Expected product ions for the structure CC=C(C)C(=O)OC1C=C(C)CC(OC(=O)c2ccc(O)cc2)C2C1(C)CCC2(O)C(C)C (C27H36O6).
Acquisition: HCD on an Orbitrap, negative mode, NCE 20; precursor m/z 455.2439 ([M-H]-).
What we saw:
|mz|Abund %|label|
|:-:|:-:|:-:|
|99.045|5|C5H7O2-|
|137.024|20|C7H5O3-|
|355.188|16|C22H27O4-|
|455.242|100|C27H35O6-|
